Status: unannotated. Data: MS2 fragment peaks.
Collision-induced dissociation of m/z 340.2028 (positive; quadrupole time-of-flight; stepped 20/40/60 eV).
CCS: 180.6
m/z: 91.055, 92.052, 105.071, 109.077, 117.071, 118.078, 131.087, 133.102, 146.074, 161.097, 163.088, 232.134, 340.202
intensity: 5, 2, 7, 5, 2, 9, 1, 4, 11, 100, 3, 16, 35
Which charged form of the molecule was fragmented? [M+H]+. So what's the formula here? C20H25N3O2. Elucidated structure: CC(C)(C)c1ccc(C(=O)NCCC(=O)NCc2ccncc2)cc1.
